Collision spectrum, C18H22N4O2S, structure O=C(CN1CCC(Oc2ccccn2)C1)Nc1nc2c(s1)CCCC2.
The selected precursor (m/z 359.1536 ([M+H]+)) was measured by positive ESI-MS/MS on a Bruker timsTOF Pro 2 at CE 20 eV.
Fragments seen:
359.154 : 1.000 | 264.117 : 0.868 | 236.123 : 0.042 | 224.086 : 0.112 | 195.059 : 0.034 | 177.103 : 0.054 | 110.061 : 0.062 | 82.066 : 0.065
